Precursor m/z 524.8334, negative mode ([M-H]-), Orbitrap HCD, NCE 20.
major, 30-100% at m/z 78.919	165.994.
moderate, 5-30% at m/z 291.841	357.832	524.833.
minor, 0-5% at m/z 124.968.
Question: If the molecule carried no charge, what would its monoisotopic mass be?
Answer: 525.8421
Question: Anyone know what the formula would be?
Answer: C13H6Br2F6N2O2S
Question: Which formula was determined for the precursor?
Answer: C13H5Br2F6N2O2S-
Question: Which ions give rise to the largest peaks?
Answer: 357.832 C8HBr2F3NO2-; 165.994 C5H3F3NS-; 78.919 Br-
Question: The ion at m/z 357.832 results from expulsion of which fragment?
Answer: C5H4F3NS
Question: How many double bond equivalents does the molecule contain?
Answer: 8
Question: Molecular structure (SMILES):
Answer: Cc1nc(C(F)(F)F)c(C(=O)Nc2c(Br)cc(OC(F)(F)F)cc2Br)s1
Question: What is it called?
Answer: Thifluzamide
